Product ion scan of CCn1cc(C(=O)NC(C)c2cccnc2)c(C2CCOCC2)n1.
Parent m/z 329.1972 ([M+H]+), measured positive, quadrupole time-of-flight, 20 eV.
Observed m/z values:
tall: m/z 207.1137 [C11H15N2O2+], 329.1974 [C18H25N4O2+]
medium: m/z 161.1084 [C10H13N2+], 179.1188 [C10H15N2O+]
short: m/z 106.0661 [C7H8N+], 181.1346 [C10H17N2O+], 189.1036 [C11H13N2O+], 206.1298 [C11H16N3O+], 299.1877 [C17H23N4O+], 311.1874 [C18H23N4O+]
Ion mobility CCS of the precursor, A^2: 178.8
